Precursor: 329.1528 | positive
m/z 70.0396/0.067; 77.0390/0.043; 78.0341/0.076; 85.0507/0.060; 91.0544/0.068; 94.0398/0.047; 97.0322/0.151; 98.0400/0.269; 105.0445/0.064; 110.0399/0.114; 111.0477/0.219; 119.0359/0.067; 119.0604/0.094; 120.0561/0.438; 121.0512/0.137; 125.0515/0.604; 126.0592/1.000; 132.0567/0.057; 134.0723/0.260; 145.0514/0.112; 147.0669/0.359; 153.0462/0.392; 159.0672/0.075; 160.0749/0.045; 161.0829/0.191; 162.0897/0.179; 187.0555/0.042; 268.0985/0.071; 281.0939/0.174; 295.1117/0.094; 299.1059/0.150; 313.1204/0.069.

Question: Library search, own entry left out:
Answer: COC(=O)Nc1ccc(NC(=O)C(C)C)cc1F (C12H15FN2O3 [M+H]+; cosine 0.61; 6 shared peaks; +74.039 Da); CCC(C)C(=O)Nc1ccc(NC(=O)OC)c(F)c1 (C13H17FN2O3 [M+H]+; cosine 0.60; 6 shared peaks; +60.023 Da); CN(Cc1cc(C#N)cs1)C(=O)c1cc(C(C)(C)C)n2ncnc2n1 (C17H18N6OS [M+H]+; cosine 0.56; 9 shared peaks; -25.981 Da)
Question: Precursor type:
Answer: [M+H]+
Question: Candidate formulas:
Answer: C16H17FN6O (+2.2 ppm), C11H17F5N6 (+6.2 ppm), C9H22FN6O4P (+9.5 ppm); 50 CHNOPSFCl formulas within 10 ppm
Question: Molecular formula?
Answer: C16H17FN6O
Question: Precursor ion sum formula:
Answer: C16H18FN6O+
Question: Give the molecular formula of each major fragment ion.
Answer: 153.0462 C7H6FN2O+; 126.0592 C6H7FN2+; 125.0515 C6H6FN2+
Question: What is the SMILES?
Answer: CC(C)(C)c1cc(C(=O)NCc2ccnc(F)c2)nc2ncnn12
Question: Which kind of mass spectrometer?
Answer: Bruker timsTOF Pro 2
Question: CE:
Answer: 60 eV
Question: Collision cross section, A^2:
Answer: 187.3
